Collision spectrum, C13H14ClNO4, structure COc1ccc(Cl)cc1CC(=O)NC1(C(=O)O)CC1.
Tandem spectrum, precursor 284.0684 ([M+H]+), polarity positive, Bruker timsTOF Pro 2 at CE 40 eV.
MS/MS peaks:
(89.0394, 5) (C7H5+)
(90.0469, 3) (C7H6+)
(91.0549, 8) (C7H7+)
(99.0006, 3) (C5H4Cl+)
(125.0159, 100) (C7H6Cl+)
(127.0315, 13) (C7H8Cl+)
(153.0230, 2)
(155.0266, 70) (C8H8ClO+)
Collision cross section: 162.4
